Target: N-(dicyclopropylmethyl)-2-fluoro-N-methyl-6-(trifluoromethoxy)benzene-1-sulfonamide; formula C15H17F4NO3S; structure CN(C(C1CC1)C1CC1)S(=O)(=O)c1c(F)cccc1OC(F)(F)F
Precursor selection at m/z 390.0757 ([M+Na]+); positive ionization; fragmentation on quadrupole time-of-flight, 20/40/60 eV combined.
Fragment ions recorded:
Ion m/z|Relative intensity|assignment
95.086|100|C7H11+
390.077|99|C15H17F4NNaO3S+
295.997|59|C8H7F4NNaO3S+
93.070|36|C7H9+
67.055|32|C5H7+
91.055|9|
139.021|7|
169.064|6|
79.053|6|
77.042|6|
79.056|5|
CCS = 179.2
